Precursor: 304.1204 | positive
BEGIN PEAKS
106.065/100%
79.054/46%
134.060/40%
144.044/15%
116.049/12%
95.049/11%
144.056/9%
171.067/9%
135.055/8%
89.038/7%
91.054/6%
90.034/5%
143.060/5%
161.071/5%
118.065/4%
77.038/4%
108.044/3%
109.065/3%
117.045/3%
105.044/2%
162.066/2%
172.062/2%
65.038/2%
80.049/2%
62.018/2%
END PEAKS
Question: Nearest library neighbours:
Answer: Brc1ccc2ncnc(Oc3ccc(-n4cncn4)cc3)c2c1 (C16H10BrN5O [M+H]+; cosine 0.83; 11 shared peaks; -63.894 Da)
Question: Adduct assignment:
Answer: [M+H]+
Question: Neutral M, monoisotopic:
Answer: 303.1120
Question: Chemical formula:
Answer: C17H13N5O
Question: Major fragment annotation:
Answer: 144.044 C9H6NO+; 95.049 C6H7O+; 79.054 C6H7+
Question: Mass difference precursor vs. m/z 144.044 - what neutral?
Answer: C8H8N4
Question: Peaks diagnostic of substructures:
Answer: 77.038 = phenyl
Question: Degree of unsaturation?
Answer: 14
Question: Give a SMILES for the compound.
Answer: Cc1ccc2ncnc(Oc3ccc(-n4cncn4)cc3)c2c1
Question: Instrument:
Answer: Orbitrap ID-X
Question: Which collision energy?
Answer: NCE 60
